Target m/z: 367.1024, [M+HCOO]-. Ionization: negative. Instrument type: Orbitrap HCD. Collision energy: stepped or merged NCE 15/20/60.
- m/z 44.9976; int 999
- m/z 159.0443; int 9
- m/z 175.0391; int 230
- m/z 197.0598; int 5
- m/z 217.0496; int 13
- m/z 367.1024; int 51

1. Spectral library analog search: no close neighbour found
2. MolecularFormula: C16H18O7
3. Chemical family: Coumarins and derivatives / Coumarin glycosides
4. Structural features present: alcohol, glycoside, benzene ring
5. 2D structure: Cc1cc(=O)oc2cc(OC3OC(C)C(O)C(O)C3O)ccc12
6. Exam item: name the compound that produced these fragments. 4-Methylumbelliferyl-alpha-L-rhamnopyranoside
